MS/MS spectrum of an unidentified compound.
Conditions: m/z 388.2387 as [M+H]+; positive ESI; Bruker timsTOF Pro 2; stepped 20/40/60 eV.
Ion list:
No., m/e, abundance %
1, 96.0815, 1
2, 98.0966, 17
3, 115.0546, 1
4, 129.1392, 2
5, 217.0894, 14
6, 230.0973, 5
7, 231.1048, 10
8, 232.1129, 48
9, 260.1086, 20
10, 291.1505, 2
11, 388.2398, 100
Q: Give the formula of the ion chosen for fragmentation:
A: C25H30N3O+
Q: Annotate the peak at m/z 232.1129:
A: C17H14N+
Q: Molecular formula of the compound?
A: C25H29N3O
Q: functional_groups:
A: amide, tertiary amine, benzene ring, pyridine, piperidine
Q: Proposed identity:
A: N-methyl-2-(2-methyl-4-phenylquinolin-3-yl)-N-(1-methylpiperidin-4-yl)acetamide
Q: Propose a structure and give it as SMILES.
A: Cc1nc2ccccc2c(-c2ccccc2)c1CC(=O)N(C)C1CCN(C)CC1
